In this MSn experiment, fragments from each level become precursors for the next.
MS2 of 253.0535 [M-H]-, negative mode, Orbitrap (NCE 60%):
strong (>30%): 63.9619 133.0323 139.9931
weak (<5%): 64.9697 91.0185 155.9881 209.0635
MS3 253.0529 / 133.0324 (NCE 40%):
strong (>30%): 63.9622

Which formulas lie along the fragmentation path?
C12H13O4S-, minus C7H4O2 gives C5H9O2S-
Formula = C12H14O4S
Smiles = O=C(O)c1ccc(S(=O)(=O)C2CCCC2)cc1
